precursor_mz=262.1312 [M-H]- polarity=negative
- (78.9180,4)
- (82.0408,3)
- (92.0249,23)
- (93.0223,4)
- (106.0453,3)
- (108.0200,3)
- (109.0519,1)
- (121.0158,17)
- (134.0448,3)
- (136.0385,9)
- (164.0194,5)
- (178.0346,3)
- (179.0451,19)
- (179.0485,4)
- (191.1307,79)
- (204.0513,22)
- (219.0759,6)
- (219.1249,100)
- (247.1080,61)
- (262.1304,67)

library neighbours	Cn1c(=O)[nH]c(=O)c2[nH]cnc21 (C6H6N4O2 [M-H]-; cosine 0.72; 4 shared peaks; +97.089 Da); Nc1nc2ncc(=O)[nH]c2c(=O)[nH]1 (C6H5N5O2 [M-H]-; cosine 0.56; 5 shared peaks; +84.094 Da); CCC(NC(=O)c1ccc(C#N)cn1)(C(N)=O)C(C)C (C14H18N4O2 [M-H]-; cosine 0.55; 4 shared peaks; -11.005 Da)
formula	C12H17N5O2
smiles	Cn1c(=O)[nH]c(=O)c2[nH]c(N3CCCCCC3)nc21
instrument	Bruker timsTOF Pro 2
collision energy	40 eV
ccs	163.9
